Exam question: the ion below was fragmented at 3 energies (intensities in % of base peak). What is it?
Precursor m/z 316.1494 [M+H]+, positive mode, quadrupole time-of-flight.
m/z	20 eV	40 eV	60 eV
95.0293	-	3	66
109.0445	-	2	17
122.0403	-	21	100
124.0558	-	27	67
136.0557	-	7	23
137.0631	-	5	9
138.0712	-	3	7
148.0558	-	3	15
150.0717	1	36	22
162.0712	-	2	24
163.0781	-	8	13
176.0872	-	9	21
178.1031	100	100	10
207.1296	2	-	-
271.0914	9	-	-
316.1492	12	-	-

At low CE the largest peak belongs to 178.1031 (C11H13FN+); by high CE, 122.0403 (C7H5FN+) is largest.
{"formula": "C14H22FN3O2S", "smiles": "CN(C)S(=O)(=O)N(C)C1CCN(c2ccc(F)cc2)CC1"}
